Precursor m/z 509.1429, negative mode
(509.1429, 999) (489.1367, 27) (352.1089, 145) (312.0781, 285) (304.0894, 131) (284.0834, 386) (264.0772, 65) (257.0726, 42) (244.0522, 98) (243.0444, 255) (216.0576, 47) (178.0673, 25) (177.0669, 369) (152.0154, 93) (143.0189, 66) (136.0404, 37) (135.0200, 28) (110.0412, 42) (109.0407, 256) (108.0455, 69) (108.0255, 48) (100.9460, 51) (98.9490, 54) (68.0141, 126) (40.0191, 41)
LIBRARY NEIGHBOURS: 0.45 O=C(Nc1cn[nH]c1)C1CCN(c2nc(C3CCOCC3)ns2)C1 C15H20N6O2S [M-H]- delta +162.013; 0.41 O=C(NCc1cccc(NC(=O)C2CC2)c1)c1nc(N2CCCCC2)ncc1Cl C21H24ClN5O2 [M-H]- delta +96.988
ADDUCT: [M-H]-
CANDIDATE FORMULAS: C14H32FN6O7PS2 (+1.2 ppm), C26H21F3N4O4 (-2.6 ppm), C16H33ClFN4O7PS (+4.2 ppm), C31H23FO6 (+4.5 ppm), C18H30F3O11P (+4.7 ppm); 243 CHNOPSFCl formulas within 5 ppm
FORMULA: C26H21F3N4O4
FRAGMENTS: 304.0894 C18H11FN3O-; 177.0669 C9H9N2O2-; 152.0154 C7H3FNO2-; 109.0407 C5H5N2O-; 68.0141 C3H2NO-
SMILES: O=C(Nc1cc(Oc2cc(F)c(NC(=O)C3(C(=O)Nc4ccc(F)cc4)CC3)cc2F)ccn1)C1CC1
NAME: Altiratinib
INSTRUMENT: Orbitrap ID-X, MSn scans merged into one pseudo-MS2
COLLISION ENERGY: merged NCE 20/40/45/60
